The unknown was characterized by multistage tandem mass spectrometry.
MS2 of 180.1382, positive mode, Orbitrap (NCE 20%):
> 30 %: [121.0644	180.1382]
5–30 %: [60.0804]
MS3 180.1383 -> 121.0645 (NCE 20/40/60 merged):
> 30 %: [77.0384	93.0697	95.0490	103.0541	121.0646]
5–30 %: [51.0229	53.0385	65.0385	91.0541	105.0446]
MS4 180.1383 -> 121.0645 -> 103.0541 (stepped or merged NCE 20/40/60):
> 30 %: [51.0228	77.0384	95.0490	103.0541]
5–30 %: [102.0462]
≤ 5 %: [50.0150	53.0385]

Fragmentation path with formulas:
C11H18NO+ -(C3H9N)-> C8H9O+ -(H2O)-> C8H7+
Q: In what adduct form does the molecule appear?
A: [M]+
Q: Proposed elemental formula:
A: C11H18NO+
Q: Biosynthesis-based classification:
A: Alkaloids > Tyrosine alkaloids > Phenylethylamines
Q: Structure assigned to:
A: Candicine
Q: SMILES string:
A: C[N+](C)(C)CCc1ccc(O)cc1
Q: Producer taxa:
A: Zanthoxylum rhoifolium, Zanthoxylum martinicense
